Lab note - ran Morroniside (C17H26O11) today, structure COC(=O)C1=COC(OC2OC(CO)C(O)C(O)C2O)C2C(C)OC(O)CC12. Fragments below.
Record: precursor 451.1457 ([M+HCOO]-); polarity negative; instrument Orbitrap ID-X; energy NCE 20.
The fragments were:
over 30%:
179.0560 [C6H11O6-] 243.0867 [C11H15O6-]
5 to 30%:
44.9980 [CHO2-] 89.0243 [C3H5O3-] 101.0244 [C4H5O3-] 119.0349 [C4H7O4-] 141.0557 [C7H9O3-] 161.0456 [C6H9O5-] 405.1387 [C17H25O11-]
up to 5%:
59.0137 [C2H3O2-] 71.0137 [C3H3O2-] 113.0245 [C5H5O3-] 143.0350 [C6H7O4-] 155.0353 [C7H7O4-]
